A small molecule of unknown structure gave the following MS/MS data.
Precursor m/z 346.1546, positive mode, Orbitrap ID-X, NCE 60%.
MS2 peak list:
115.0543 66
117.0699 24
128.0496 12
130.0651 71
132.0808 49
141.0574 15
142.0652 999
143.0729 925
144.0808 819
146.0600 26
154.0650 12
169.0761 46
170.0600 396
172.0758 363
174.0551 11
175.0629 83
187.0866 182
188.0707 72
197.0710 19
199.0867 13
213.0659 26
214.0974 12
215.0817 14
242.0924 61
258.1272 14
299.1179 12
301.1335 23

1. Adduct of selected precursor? [M+H]+
2. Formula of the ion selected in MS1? C21H20N3O2+
3. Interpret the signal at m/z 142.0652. C10H8N+
4. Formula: C21H19N3O2
5. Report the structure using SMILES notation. c1cccc2c1CN(C(=O)c1ccc3nccc(C)c3c1)C(C(N)=O)C2
